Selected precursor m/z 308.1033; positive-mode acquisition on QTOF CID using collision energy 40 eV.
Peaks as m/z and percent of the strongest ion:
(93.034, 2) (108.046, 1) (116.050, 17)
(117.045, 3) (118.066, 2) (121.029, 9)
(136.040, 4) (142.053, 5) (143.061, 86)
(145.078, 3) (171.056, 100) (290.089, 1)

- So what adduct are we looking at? [M+H]+
- exact_mass_neutral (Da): 307.0957
- Proposed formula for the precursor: C17H14N3O3+
- Fragment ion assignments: 171.056 C10H7N2O+, 143.061 C9H7N2+, 142.053 C9H6N2+, 136.040 C7H6NO2+, 121.029 C7H5O2+
- Determine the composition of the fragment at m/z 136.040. C7H6NO2+
- Identify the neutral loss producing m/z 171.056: C7H7NO2
- Neutral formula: C17H13N3O3
- Number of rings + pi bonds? 13
- Functional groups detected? carboxylic acid, amide, benzene ring, pyrazole
- Translate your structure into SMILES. O=C(O)c1ccc(NC(=O)c2cccc(-n3cccn3)c2)cc1
